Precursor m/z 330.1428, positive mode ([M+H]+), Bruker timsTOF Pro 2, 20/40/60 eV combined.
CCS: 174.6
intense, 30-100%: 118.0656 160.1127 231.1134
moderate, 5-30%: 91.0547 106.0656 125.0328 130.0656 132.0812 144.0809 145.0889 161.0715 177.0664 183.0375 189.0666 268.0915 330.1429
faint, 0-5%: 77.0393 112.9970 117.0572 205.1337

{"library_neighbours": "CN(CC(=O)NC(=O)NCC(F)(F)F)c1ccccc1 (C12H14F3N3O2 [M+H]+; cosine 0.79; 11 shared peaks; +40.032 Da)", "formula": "C15H18F3N3O2", "fragments": "268.0915 C12H12F2N3O2+, 231.1134 C13H15N2O2+, 189.0666 C10H9N2O2+, 132.0812 C9H10N+, 130.0656 C9H8N+, 118.0656 C8H8N+, 106.0656 C7H8N+, 91.0547 C7H7+", "groups": "amide; imide; aniline nitrogen; urea; benzene ring; trifluoromethyl", "name": "1-{2-[(cyclopropylmethyl)(phenyl)amino]acetyl}-3-(2,2,2-trifluoroethyl)urea", "smiles": "C(=O)(NCC(F)(F)F)NC(=O)CN(CC1CC1)c1ccccc1"}
